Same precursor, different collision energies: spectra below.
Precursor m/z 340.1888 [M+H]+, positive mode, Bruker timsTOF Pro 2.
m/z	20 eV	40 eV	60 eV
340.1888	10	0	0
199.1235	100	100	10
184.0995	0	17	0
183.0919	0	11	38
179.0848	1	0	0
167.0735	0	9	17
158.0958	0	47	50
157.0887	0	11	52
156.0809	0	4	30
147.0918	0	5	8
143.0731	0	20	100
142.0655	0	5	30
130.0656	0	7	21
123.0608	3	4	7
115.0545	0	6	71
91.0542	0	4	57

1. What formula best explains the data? C17H21N7O
2. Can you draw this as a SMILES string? Cc1ccccc1-n1nc(C)c(CN(C)C(=O)Cn2cnnn2)c1C
